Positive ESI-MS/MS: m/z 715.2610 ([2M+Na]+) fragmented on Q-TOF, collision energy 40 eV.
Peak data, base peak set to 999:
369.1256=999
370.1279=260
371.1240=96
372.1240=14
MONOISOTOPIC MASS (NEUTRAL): 346.1351. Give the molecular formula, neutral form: C18H22N2O3S. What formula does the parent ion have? C36H44N4NaO6S2+.
